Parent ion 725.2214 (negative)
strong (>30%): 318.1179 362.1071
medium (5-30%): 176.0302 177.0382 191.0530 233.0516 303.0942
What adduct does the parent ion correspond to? [2M-H]-. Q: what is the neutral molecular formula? C18H21NO5S. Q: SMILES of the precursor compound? COc1ccc2sc(C(=O)N(CC(=O)O)C3CCOCC3)c(C)c2c1. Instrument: Bruker timsTOF Pro 2. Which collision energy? stepped 20/40/60 eV. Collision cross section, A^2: 265.3.
